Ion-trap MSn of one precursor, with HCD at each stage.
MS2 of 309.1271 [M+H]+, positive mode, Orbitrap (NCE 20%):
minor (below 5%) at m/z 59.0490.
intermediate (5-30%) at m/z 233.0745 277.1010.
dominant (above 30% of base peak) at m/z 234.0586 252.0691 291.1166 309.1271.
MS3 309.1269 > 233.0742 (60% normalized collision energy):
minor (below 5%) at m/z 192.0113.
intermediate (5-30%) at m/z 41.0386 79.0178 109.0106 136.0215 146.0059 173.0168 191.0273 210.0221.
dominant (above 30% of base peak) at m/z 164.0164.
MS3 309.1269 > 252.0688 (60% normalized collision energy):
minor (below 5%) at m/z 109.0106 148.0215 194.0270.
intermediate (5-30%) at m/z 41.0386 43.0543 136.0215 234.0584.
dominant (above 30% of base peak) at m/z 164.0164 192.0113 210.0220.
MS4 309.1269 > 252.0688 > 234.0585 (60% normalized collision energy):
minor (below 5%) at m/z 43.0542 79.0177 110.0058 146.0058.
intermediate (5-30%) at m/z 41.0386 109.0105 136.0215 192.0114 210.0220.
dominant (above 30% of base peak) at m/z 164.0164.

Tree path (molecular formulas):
C15H21N2O3S+ -(C3H8O2)-> C12H13N2OS+
C15H21N2O3S+ -(C3H7N)-> C12H14NO3S+ -(H2O)-> C12H12NO2S+
formula: C15H20N2O3S
smiles: CCCn1ccc2sc(C)c(C(=O)NCCOC)c2c1=O
name: N-(2-METHOXYETHYL)-2-METHYL-4-OXO-5-PROPYL-4H,5H-THIENO[3,2-C]PYRIDINE-3-CARBOXAMIDE
